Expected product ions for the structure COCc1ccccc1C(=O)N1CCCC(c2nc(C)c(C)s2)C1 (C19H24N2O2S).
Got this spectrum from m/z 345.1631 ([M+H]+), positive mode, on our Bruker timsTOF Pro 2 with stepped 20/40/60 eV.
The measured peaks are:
>30%: 91.054,119.050,149.060,313.137,345.164
5-30%: 126.038,146.061,180.085
<5%: 151.046,164.054,315.138
